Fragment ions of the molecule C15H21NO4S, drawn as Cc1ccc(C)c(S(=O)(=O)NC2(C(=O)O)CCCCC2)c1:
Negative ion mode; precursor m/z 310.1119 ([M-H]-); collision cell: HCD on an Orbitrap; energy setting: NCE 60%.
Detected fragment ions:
63.9618;57 O2S-, 78.9728;5 HNO2S-
79.9806;8 H2NO2S-, 105.0703;14 C8H9-
120.0812;13, 121.0652;4
169.0320;50 C8H9O2S-, 184.0427;100 C8H10NO2S-
